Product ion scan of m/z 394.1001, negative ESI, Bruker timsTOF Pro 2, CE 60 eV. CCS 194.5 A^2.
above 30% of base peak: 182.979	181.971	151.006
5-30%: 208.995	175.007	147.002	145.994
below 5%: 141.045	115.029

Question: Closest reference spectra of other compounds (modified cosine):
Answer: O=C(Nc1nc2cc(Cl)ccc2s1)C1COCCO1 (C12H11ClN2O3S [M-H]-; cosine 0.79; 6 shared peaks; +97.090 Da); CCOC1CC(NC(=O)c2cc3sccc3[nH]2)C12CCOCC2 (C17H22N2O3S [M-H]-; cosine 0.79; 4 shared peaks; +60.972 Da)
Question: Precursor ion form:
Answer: [M-H]-
Question: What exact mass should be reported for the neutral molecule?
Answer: 395.1070
Question: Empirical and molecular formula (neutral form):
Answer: C18H22ClN3O3S
Question: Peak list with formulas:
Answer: 208.995 C9H6ClN2S-; 182.979 C7H4ClN2S-; 181.971 C7H3ClN2S-; 151.006 C7H4ClN2-; 147.002 C7H3N2S-; 115.029 C7H3N2-
Question: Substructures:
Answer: ester; amide; thioether; benzene ring; piperidine; imidazole; aryl chloride
Question: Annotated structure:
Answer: c1c(Cl)ccc2nc(SC(C)C(=O)N3CCC(C(=O)OCC)CC3)[nH]c12
Question: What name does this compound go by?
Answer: ethyl 1-{2-[(6-chloro-1H-1,3-benzodiazol-2-yl)sulfanyl]propanoyl}piperidine-4-carboxylate
